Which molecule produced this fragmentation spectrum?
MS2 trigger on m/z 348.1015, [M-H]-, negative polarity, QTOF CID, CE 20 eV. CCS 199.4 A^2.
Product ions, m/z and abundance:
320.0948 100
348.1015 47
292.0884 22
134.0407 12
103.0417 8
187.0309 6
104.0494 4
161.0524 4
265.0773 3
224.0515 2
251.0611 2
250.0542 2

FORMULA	C17H12FN7O
SMILES	O=C(Nc1ccc(-c2nnn[nH]2)cc1)c1cc(F)ccc1-n1cccn1
